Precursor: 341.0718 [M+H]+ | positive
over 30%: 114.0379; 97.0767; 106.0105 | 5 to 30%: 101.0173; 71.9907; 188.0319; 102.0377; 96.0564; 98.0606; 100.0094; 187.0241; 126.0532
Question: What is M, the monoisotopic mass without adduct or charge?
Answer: 340.0639
Question: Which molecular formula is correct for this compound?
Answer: C11H15F3N4OS2
Question: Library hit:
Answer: 2-{[5-(pyrrolidin-1-yl)-1,3,4-thiadiazol-2-yl]sulfanyl}-N-(2,2,2-trifluoroethyl)propanamide
Question: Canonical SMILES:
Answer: S(c1nnc(N2CCCC2)s1)C(C)C(=O)NCC(F)(F)F
Question: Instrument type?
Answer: Bruker timsTOF Pro 2
Question: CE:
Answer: 60 eV
Question: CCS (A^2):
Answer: 172.5
